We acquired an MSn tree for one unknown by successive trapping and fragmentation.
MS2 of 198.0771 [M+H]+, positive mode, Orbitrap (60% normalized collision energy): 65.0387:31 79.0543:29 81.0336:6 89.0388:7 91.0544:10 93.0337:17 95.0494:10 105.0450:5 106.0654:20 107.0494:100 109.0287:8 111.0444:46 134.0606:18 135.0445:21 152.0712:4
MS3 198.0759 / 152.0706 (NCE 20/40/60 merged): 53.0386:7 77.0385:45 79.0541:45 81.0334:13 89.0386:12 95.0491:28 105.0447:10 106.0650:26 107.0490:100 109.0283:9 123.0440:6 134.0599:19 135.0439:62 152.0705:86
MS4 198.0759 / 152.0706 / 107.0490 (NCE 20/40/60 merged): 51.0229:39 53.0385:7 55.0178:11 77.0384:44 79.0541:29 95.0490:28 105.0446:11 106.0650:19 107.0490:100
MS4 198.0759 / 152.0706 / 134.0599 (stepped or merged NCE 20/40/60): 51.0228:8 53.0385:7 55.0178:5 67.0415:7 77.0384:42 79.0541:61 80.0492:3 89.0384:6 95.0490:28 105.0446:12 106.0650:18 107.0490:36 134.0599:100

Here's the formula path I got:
C9H12NO4+, minus CH2O2 gives C8H10NO2+, minus CH3NO gives C7H7O+
C9H12NO4+, minus CH2O2 gives C8H10NO2+, minus H2O gives C8H8NO+
Provide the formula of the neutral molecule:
C9H11NO4
Compound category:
Organic acids and derivatives / Carboxylic acids and derivatives
Write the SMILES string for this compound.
C(=O)(O)C(N)Cc1ccc(O)c(O)c1
Which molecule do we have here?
Dl-dopa
